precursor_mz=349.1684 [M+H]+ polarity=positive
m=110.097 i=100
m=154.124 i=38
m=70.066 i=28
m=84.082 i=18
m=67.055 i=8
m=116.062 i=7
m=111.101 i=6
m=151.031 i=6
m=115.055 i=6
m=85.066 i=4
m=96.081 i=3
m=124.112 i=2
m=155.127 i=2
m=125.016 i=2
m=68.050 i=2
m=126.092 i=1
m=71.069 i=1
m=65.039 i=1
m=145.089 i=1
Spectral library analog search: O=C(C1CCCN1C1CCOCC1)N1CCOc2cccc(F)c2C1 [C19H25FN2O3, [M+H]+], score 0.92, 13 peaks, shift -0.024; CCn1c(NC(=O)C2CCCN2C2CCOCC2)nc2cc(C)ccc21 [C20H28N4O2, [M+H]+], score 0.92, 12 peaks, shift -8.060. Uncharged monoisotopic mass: 348.1605. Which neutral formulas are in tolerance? C11H27Cl2FN6O (+1.1 ppm), C19H25ClN2O2 (+1.9 ppm), C17H30ClO3P (-2.8 ppm), C9H25FN6O5S (+5.8 ppm); 59 CHNOPSFCl formulas within 10 ppm. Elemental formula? C19H25ClN2O2. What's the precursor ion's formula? C19H26ClN2O2+. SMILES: c1(Cl)ccc(C2CC2NC(=O)C2CCCN2C2CCOCC2)cc1. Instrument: Bruker timsTOF Pro 2. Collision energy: 60 eV. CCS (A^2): 193.2.
